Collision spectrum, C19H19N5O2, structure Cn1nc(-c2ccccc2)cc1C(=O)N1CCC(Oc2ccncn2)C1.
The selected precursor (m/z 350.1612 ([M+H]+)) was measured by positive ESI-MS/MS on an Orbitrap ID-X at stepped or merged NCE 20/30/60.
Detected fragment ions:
#mz|Height
68.049|45
96.044|119
97.040|89
116.049|339
157.076|77
185.071|999
254.129|484
350.161|200
